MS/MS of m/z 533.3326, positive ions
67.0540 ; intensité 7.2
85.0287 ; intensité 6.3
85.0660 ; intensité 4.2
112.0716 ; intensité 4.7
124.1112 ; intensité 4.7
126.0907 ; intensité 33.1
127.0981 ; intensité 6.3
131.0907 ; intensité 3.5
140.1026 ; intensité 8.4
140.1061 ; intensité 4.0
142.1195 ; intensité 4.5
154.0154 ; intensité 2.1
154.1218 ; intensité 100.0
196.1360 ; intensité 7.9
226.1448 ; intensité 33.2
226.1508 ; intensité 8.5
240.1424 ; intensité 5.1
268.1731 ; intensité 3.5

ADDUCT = [2M+H]+
FORMULA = C14H22N2O3
FRAGMENTS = 154.1218 C9H16NO+; 140.1061 C8H14NO+; 126.0907 C7H12NO+; 124.1112 C8H14N+; 85.0660 C5H9O+; 85.0287 C4H5O2+; 67.0540 C5H7+
SMILES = CC(=O)N1CC(C(=O)N2CCCOC3CCCC32)C1
NAME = 1-{3-[(5aR,8aR)-octahydro-2H-cyclopenta[b][1,4]oxazepine-5-carbonyl]azetidin-1-yl}ethan-1-one
INSTRUMENT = Bruker timsTOF Pro 2
COLLISION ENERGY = 60 eV
CCS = 243.6
